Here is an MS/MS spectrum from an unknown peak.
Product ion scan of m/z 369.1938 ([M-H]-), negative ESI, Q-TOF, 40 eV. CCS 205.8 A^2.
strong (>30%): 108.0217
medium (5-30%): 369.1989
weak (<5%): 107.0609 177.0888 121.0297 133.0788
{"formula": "C20H26N4O3", "smiles": "COc1ccc(OCCN2CCN(C(=O)c3cc(C4CC4)[nH]n3)CC2)cc1"}
